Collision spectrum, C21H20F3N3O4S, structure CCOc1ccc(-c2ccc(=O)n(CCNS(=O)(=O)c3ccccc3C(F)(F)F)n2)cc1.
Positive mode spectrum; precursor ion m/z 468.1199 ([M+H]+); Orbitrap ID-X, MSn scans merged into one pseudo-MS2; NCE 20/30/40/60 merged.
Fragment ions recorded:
243.1128	100	C14H15N2O2+
468.1200	23	C21H21F3N3O4S+
215.0815	22	C12H11N2O2+
187.0865	11	C11H11N2O+
217.0972	7	C12H13N2O2+
198.0548	6	C12H8NO2+
214.0736	6	C12H10N2O2+
144.0443	5
186.0787	5
257.1159	5
201.0658	5	C11H9N2O2+
170.0600	5	C11H8NO+
229.0973	5	C13H13N2O2+
174.0549	5
189.0657	4	C10H9N2O2+
160.0756	3
